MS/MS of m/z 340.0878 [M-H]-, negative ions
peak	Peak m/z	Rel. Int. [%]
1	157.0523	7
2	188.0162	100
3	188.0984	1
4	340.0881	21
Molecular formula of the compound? C16H15N5O2S. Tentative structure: CC(NC(=O)CSc1nnc2[nH]c3ccccc3n12)c1ccco1. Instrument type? Bruker timsTOF Pro 2. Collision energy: 20 eV. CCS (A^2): 179.2.
